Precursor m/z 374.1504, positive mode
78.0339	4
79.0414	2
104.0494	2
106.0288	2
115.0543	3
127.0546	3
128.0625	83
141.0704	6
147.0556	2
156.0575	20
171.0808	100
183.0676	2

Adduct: [M+H]+
Formula: C22H19N3O3
Smiles: COc1ccc2cc(CN(C)C(=O)c3cc(-c4cccnc4)on3)ccc2c1
Name: N-[(6-methoxynaphthalen-2-yl)methyl]-N-methyl-5-(pyridin-3-yl)-1,2-oxazole-3-carboxamide
Instrument: Bruker timsTOF Pro 2
Collision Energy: 60 eV
Ccs: 182.4
